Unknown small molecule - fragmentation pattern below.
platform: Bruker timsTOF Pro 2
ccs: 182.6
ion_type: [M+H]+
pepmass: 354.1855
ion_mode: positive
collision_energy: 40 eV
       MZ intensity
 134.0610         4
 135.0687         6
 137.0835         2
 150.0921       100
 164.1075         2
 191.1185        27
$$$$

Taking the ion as [M+H]+, the neutral mass is 354.1855 - 1.0073 = 353.1782 Da.
Accurate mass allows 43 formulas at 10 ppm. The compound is C17H27N3O3S (+2.6 ppm, 6 rings plus double bonds).
Fragments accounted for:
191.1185 C11H15N2O+, loss of C6H13NO2S
150.0921 C9H12NO+, loss of C8H16N2O2S
135.0687 C8H9NO+, loss of C9H19N2O2S
134.0610 C8H8NO+, loss of C9H20N2O2S
Each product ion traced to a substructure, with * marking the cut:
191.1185 *N1CCN(c2ccccc2OC)CC1
Spectrum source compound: COc1ccccc1N1CCN(S(=O)(=O)N2CCCCCC2)CC1, C17H27N3O3S.
